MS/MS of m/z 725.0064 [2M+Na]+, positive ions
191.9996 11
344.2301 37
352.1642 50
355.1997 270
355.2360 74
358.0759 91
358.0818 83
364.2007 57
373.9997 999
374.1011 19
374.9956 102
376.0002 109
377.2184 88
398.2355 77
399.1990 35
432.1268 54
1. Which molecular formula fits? C13H15Cl2NO4S
2. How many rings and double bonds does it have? 6
3. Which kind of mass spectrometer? Bruker timsTOF Pro 2
4. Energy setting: 40 eV
5. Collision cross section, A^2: 259.5
